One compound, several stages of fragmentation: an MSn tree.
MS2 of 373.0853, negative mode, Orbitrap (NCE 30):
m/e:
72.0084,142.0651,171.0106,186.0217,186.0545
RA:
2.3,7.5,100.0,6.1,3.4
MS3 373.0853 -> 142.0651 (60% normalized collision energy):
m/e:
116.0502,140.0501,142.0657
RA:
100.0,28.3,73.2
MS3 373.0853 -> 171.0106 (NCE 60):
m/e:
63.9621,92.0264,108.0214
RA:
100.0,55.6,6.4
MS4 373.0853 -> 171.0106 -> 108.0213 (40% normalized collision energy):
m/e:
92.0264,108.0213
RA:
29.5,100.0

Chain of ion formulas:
C18H17N2O5S- -(C8H9NO5S)-> C10H8N-
{"adduct": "[M-H]-", "formula": "C18H18N2O5S", "smiles": "c12ccccc1c(CC(NS(=O)(=O)c1ccc(OC)cc1)C(=O)O)c[nH]2"}
